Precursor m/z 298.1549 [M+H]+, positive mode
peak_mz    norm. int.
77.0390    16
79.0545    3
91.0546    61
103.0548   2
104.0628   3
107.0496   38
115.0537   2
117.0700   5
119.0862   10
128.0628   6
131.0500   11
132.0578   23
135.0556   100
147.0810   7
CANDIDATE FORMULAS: C17H19N3O2 (-0.3 ppm), C12H19F4N3O (+4.0 ppm), C10H24N3O5P (+7.6 ppm), C9H20FN5O5 (+9.3 ppm); 23 CHNOPSFCl formulas within 10 ppm
FORMULA: C17H19N3O2
FRAGMENTS: 147.0810 C10H11O+, 135.0556 C7H7N2O+, 132.0578 C7H6N3+, 131.0500 C9H7O+, 119.0862 C9H11+, 107.0496 C7H7O+, 91.0546 C7H7+, 77.0390 C6H5+
DIAGNOSTIC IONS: 91.0546 = benzyl/tropylium; 77.0390 = phenyl
SMILES: O=C(NC1CCCOc2ccccc21)c1cc2n(n1)CCC2
INSTRUMENT: Bruker timsTOF Pro 2
COLLISION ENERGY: 60 eV
CCS: 253.2
